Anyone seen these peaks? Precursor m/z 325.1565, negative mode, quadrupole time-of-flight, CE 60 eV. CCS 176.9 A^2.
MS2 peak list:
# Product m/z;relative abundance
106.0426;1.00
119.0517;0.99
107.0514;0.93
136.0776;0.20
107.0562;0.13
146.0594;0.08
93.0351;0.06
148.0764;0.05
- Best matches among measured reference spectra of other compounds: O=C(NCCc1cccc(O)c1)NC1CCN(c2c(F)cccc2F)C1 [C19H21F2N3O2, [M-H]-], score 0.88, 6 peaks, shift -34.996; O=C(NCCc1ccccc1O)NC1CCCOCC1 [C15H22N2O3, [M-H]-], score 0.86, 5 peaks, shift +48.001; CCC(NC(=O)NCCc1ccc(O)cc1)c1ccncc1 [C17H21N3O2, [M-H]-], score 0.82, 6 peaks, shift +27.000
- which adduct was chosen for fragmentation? [M-H]-
- Possible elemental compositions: C16H23FN2O4 (-1.3 ppm), C19H22N2O3 (+2.3 ppm), C15H26F3O2P (+4.7 ppm), C9H20F6N6 (-4.9 ppm); 39 CHNOPSFCl formulas within 10 ppm
- What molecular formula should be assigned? C19H22N2O3
- What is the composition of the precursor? C19H21N2O3-
- Chemical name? 1-[2-(3-hydroxyphenyl)ethyl]-3-[2-(2-methoxyphenyl)cyclopropyl]urea
- What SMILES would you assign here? c1ccc(OC)c(C2CC2NC(=O)NCCc2cccc(O)c2)c1
